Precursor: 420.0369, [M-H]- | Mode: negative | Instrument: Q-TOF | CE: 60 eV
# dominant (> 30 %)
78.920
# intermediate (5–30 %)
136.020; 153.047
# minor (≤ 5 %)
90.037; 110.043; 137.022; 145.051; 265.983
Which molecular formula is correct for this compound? C18H17BrFN3O3
Any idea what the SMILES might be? N(C(=O)CN(C)C(=O)c1cc(Br)ccc1C)c1ccc(F)c(C(N)=O)c1
